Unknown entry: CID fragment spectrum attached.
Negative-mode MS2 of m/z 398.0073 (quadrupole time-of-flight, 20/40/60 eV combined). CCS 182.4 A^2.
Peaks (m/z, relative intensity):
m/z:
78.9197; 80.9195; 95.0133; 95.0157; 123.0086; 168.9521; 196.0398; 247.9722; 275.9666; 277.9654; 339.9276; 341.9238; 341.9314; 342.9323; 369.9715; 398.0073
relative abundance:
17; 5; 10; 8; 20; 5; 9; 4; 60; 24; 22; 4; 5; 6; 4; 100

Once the [M-H]- adduct is accounted for, M = 398.0073 + 1.0073 = 399.0146 Da.
The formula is C16H18BrNO4S (+1.5 ppm, RDBE 8).
Subformula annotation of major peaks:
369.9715 C14H13BrNO4S-, loss of ethylene (C2H4)
339.9276 C12H7BrNO4S-, loss of C4H10
78.9197 Br-, loss of C16H17NO4S; bromide
These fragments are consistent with N-(4-bromophenyl)-2,5-diethoxybenzene-1-sulfonamide, C16H18BrNO4S (CCOc1ccc(OCC)c(S(=O)(=O)Nc2ccc(Br)cc2)c1).
